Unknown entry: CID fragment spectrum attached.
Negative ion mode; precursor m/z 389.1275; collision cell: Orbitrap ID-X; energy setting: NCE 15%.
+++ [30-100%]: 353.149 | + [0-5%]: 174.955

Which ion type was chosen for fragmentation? [M+Cl]-. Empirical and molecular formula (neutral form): C20H22N2O4. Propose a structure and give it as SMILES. NC(=O)c1cccc(-c2cc(OC(=O)NC3CCCCC3)ccc2O)c1.
